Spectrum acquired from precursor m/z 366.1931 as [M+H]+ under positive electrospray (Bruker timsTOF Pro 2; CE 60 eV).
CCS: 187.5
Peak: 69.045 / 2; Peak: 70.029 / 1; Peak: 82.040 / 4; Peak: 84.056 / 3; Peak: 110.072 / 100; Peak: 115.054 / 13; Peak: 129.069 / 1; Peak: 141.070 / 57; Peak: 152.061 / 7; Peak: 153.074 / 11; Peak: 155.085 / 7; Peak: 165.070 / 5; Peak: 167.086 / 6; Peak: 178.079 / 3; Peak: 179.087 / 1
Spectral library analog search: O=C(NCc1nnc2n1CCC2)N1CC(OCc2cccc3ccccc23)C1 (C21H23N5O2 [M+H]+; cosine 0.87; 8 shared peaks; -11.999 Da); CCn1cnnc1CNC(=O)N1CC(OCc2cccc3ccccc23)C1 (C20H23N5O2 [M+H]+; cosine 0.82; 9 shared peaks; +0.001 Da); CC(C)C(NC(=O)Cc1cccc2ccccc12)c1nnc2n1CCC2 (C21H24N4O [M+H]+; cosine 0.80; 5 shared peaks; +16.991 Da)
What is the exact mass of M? 365.1852
Which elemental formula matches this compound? C20H23N5O2
Assign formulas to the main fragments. 167.086 C13H11+, 155.085 C12H11+, 152.061 C12H8+, 141.070 C11H9+, 110.072 C5H8N3+
Output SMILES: c1ccc2c(COC3CN(C(=O)NC(C)c4nncn4C)C3)cccc2c1
Identity: N-[1-(4-methyl-4H-1,2,4-triazol-3-yl)ethyl]-3-[(naphthalen-1-yl)methoxy]azetidine-1-carboxamide
